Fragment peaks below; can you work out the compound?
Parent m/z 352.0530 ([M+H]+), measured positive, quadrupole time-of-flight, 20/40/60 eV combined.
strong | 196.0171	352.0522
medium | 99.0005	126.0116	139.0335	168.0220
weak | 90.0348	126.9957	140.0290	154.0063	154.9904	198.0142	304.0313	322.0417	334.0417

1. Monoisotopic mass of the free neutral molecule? 351.0444
2. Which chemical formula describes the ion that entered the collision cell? C15H15ClN3O3S+
3. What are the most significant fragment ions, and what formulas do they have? 334.0417 C15H13ClN3O2S+; 126.9957 C4H3N2OS+; 99.0005 C3H3N2S+; 90.0348 C6H4N+
4. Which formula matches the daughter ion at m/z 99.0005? C3H3N2S+
5. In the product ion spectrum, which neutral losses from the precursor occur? H2O (water) to 334.0417
6. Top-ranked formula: C15H14ClN3O3S
7. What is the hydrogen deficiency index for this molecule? 10
8. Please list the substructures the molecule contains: amide; benzene ring; thiazole; aryl chloride
9. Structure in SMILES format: C1Cc2nc(NC(=O)c3cc(NC(C)=O)ccc3Cl)sc2CO1
